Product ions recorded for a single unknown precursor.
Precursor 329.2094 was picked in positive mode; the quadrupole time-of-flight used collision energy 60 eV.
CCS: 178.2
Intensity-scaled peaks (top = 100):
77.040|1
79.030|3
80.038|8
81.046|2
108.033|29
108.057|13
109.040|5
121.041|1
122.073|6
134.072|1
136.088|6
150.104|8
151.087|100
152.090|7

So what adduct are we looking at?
[M+H]+
Molecule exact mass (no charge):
328.2012
Neutral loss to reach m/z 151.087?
C9H14N4
Formula:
C17H24N6O
How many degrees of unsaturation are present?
9
Groups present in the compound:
amide, aniline nitrogen, pyrazole, pyrimidine
Identify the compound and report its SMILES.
CC(C)Cc1cc(C(=O)N2CCCN(c3ncccn3)CC2)[nH]n1
State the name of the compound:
1-[3-(2-methylpropyl)-1H-pyrazole-5-carbonyl]-4-(pyrimidin-2-yl)-1,4-diazepane
